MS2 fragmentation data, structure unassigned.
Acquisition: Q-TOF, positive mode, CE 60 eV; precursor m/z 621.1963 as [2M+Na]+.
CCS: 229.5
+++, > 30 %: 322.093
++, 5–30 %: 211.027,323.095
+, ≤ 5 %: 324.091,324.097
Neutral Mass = 299.1037
Fragments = 322.093 C13H18ClN3NaO3+
Formula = C13H18ClN3O3
Rdbe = 6
Groups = carboxylic acid; amide; piperidine; pyrazole; aryl chloride
Smiles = Cc1nn(CC(=O)N2CCCC(C(=O)O)C2)c(C)c1Cl
